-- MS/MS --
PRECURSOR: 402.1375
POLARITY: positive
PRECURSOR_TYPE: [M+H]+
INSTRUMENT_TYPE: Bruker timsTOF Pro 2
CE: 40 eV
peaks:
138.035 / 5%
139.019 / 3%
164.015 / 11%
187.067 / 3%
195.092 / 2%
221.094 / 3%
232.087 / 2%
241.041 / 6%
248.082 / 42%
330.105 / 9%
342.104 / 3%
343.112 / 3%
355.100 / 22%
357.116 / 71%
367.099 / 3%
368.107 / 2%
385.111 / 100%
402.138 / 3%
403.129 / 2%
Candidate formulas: C14H20F5N5OS (-1.6 ppm), C22H16FN5O2 (+3.5 ppm), C19H17F6N3 (-6.1 ppm), C16H21F2N5O3S (-7.7 ppm), C16H27Cl2F2N3S (+7.8 ppm); 137 CHNOPSFCl formulas within 10 ppm. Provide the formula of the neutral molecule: C22H16FN5O2. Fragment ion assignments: 385.111 C22H14FN4O2+, 357.116 C21H14FN4O+, 355.100 C21H12FN4O+. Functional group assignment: amide, benzene ring, pyridine, pyrazole, aryl fluoride. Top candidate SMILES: NC(=O)c1cc(NC(=O)c2cn(-c3ccccc3)nc2-c2cccnc2)ccc1F.
